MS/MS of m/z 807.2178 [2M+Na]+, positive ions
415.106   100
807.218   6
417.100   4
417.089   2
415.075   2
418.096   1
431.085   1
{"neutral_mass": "392.1154", "formula": "C17H20N4O5S", "instrument": "Bruker timsTOF Pro 2", "collision_energy": "20 eV", "ccs": "272.9"}
